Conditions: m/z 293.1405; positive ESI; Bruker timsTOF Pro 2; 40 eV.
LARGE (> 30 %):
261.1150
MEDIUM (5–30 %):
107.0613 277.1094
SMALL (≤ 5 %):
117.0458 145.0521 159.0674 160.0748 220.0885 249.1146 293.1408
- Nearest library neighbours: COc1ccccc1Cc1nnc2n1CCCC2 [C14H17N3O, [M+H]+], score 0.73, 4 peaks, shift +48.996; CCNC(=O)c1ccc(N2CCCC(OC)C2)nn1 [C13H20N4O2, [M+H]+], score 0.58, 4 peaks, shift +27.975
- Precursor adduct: [M+H]+
- Monoisotopic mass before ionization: 292.1324
- Formula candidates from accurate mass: C17H16N4O (+2.8 ppm), C13H21FO6 (+3.4 ppm), C11H18F2N4O3 (-5.0 ppm); 25 CHNOPSFCl formulas within 10 ppm
- Formula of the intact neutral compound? C17H16N4O
- Best-matching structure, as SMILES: c1(C=Cc2ccccc2OC)nccc(-c2cnn(C)c2)n1
